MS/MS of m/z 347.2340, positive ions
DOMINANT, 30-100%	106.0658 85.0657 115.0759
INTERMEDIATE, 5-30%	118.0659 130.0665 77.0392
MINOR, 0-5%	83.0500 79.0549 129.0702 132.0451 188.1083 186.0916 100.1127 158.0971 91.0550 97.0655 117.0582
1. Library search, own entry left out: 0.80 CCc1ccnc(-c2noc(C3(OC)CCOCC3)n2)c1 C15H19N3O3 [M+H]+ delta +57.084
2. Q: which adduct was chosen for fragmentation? [M+H]+
3. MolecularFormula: C20H30N2O3
4. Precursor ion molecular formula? C20H31N2O3+
5. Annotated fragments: 130.0665 C9H8N+, 118.0659 C8H8N+, 115.0759 C6H11O2+, 106.0658 C7H8N+, 85.0657 C5H9O+, 83.0500 C5H7O+, 79.0549 C6H7+, 77.0392 C6H5+
6. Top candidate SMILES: C1CC(C)CN(Cc2ccc(NC(=O)C3(OC)CCOCC3)cc2)C1
7. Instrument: Bruker timsTOF Pro 2
8. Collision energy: 60 eV
9. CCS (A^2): 198.1
